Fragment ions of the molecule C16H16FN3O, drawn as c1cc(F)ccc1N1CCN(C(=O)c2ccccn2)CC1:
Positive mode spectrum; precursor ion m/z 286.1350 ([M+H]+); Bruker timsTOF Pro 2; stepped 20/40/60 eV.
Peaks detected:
286.1351 <30> (C16H17FN3O+) / 268.1248 <13> (C16H15FN3+) / 243.0934 <25> (C14H12FN2O+) / 175.0874 <13> (C10H11N2O+) / 149.0715 <100> (C8H9N2O+) / 145.0766 <5> / 138.0719 <9> (C8H9FN+) / 136.0561 <3> (C8H7FN+) / 118.0655 <2> (C8H8N+) / 106.0291 <17> (C6H4NO+) / 105.0450 <18> (C6H5N2+) / 78.0339 <93> (C5H4N+)
CCS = 164.1
